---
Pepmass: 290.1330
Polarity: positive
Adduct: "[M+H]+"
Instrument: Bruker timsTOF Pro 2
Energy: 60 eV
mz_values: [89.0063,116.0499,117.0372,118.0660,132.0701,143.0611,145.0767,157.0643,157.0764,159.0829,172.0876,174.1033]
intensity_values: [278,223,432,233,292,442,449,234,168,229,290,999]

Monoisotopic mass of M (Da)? 289.1249. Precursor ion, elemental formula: C15H20N3OS+. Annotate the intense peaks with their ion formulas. 174.1033 C10H12N3+; 145.0767 C9H9N2+; 143.0611 C9H7N2+. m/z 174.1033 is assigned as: C10H12N3+. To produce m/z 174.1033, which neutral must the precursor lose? C5H8OS. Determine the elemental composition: C15H19N3OS. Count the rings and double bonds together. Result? 8. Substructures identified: aniline nitrogen; benzene ring; pyrimidine. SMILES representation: c12ncnc(N(C)C3CCS(=O)CC3)c1cccc2C.
